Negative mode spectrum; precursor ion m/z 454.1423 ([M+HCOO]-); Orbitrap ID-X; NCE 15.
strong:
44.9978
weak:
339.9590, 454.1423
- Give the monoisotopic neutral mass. 409.1438
- Formulas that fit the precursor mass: C22H26ClF2NS (-0.4 ppm), C22H20FN3O4 (+0.8 ppm), C18H19N9OS (+1.9 ppm), C14H19N9O6 (-4.2 ppm); 76 CHNOPSFCl formulas within 5 ppm
- Determine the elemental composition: C22H20FN3O4
- Calc. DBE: 14
- Canonical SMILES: O=C(c1ccc(-c2nc3ccc(F)cc3o2)cc1)N1CCN(C(=O)C2(O)CC2)CC1
